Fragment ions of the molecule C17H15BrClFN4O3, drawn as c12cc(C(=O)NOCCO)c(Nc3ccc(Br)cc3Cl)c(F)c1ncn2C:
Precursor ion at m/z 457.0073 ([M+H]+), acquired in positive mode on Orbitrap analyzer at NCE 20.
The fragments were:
72.0804 132
165.0694 74
301.0416 1000
361.0098 82 C15H11BrFN4O+
379.9608 82 C15H9BrClFN3O+
394.9716 342 C15H10BrClFN4O+
457.0083 444 C17H16BrClFN4O3+
